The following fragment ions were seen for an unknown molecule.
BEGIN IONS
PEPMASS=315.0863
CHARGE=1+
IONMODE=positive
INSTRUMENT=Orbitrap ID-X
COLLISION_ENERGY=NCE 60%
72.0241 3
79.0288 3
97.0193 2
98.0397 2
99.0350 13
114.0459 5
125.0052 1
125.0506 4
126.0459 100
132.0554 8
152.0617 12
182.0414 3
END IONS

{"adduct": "[M+H]+", "precursor_ion": "C13H11F4N4O+", "formula": "C13H10F4N4O", "rdbe": "9", "groups": "aniline nitrogen; pyridine; pyrimidine; trifluoromethyl; aryl fluoride", "smiles": "Fc1cncnc1N1CC(Oc2ccnc(C(F)(F)F)c2)C1"}
